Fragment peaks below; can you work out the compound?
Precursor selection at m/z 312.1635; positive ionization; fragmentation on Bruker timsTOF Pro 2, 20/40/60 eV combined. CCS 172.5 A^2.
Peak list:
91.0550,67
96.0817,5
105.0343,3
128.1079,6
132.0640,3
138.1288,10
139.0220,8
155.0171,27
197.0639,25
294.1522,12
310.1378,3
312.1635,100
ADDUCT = [M+H]+
NEUTRAL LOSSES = H2O (water) to 294.1522
FORMULA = C16H25NO3S
SMILES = Cc1ccc(S(=O)(=O)CCCN2CCC(C)C(O)C2)cc1
